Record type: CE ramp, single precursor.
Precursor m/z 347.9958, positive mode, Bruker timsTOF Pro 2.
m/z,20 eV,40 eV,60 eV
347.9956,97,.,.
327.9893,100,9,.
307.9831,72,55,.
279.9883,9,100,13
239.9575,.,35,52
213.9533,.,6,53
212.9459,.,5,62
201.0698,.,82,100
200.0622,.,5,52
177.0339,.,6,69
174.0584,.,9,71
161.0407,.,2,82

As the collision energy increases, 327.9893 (C12H9BrF2N3O+) gives way to 201.0698 (C11H8FN3+) as the dominant ion.
1. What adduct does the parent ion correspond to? [M+H]+
2. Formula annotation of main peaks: 327.9893 C12H9BrF2N3O+, 307.9831 C12H8BrFN3O+, 279.9883 C11H8BrFN3+, 213.9533 C7H4BrFN2+, 212.9459 C7H3BrFN2+, 201.0698 C11H8FN3+, 200.0622 C11H7FN3+, 177.0339 C8H4FN3O+
3. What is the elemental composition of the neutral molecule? C12H9BrF3N3O
4. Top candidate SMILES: O=C(Nc1nc2cc(Br)c(F)cc2[nH]1)C1(C(F)F)CC1
